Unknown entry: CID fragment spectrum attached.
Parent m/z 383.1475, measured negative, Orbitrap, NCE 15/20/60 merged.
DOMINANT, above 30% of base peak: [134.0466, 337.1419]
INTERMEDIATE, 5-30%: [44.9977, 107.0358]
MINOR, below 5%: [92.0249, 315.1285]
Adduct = [M+HCOO]-
Neutral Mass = 338.1491
Formula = C17H18N6O2
Rdbe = 12
Smiles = Nc1ncnc2c1ncn2CCC(=O)NC1COc2ccccc2C1
